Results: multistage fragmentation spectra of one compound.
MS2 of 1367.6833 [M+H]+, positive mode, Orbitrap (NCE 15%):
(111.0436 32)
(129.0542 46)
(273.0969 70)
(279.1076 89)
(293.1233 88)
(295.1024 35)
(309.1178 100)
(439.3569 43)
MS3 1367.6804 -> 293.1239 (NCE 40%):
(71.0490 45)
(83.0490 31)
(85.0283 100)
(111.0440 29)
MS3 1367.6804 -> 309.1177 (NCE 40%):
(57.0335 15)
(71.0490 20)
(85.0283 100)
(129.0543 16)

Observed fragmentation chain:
C65H107O30+ -(C53H86O22)-> C12H21O8+
C65H107O30+ -(C53H86O21)-> C12H21O9+
- Formula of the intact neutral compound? C65H106O30
- Classification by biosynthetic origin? Terpenoids > Triterpenoids > Oleanane triterpenoids
- SMILES: CC1OC(OC2C(CO)OC(OCC3OC(OC(=O)C45CCC(C)(C)CC4C4=CCC6C7(C)CCC(OC8OCC(OC9OC(CO)C(O)C(O)C9O)C(O)C8OC8OC(C)C(O)C(O)C8O)C(C)(C)C7CCC6(C)C4(C)CC5)C(O)C(O)C3O)C(O)C2O)C(O)C(O)C1O
- Record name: Hederacolchiside E
- Typical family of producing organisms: Araliaceae
